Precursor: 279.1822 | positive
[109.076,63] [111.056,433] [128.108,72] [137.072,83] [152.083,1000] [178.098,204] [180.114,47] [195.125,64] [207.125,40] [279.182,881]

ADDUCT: [M+H]+
FORMULA: C14H22N4O2
SMILES: COc1cc(N2CCN(C3CCOCC3)CC2)ncn1
NAME: 4-methoxy-6-[4-(oxan-4-yl)piperazin-1-yl]pyrimidine
INSTRUMENT: Bruker timsTOF Pro 2
COLLISION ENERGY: 20/40/60 eV combined
CCS: 166.7
